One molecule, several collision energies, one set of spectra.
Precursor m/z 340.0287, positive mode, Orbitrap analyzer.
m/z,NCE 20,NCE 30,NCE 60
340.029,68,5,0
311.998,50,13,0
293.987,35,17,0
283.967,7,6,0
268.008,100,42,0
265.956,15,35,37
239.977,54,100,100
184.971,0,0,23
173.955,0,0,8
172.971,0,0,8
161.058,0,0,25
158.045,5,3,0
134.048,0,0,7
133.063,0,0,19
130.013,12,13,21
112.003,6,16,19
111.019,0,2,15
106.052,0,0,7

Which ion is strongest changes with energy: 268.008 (C10H11BrN3O+) at the low end, 239.977 (C8H7BrN3O+) at the high end.
{"adduct": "[M+H]+", "fragments": "311.998 C11H11BrN3O3+, 293.987 C11H9BrN3O2+, 268.008 C10H11BrN3O+, 265.956 C9H5BrN3O2+, 239.977 C8H7BrN3O+, 184.971 C6H6BrN2+, 112.003 C4H2NO3+", "formula": "C13H14BrN3O3", "smiles": "CCOc1nc(C(=O)N(CC)c2ccc(Br)cn2)co1", "name": "N-(5-bromopyridin-2-yl)-2-ethoxy-N-ethyl-1,3-oxazole-4-carboxamide"}
